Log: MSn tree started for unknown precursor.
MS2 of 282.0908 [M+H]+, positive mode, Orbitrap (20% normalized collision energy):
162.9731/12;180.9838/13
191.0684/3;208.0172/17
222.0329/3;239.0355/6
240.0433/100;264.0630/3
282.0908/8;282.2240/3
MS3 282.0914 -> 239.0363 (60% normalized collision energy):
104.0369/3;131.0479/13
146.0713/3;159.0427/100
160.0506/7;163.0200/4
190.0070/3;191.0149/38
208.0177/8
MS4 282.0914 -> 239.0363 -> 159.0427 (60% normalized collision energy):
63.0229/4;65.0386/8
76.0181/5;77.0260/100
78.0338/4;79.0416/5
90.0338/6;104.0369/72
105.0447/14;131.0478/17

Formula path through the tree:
C12H16N3O3S+ -(C3H7)-> C9H9N3O3S+ -(CH4O2S)-> C8H5N3O+
Q: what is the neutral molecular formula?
C12H15N3O3S
What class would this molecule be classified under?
Organoheterocyclic compounds > Benzimidazoles
Putative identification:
Ricobendazole
Any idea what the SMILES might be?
CCC[S+]([O-])c1ccc2nc(NC(=O)OC)[nH]c2c1
Has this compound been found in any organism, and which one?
Penicillium solitum
